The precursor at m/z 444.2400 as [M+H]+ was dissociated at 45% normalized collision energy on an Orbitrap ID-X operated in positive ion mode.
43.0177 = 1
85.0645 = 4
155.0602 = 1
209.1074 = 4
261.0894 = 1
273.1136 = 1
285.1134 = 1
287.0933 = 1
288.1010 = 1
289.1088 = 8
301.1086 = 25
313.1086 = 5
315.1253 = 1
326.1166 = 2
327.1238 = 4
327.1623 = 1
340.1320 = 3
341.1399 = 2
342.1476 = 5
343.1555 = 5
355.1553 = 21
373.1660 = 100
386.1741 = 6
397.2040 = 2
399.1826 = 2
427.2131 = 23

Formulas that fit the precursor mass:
C26H29N5O2 (+1.3 ppm), C18H39ClFN5S2 (+1.8 ppm), C20H31F2N5O4 (-3.8 ppm), C21H29F4N5O (+4.3 ppm), C25H33NO6 (+4.4 ppm); 47 CHNOPSFCl formulas within 5 ppm
Write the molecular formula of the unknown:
C26H29N5O2
MS2 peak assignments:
427.2131 C26H27N4O2+, 373.1660 C22H21N4O2+, 355.1553 C22H19N4O+, 301.1086 C18H13N4O+, 289.1088 C17H13N4O+
List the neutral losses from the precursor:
H3N (ammonia) to 427.2131
Identity:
Crenolanib
In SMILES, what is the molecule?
CC1(COc2ccc3c(c2)ncn3-c2ccc3cccc(N4CCC(N)CC4)c3n2)COC1
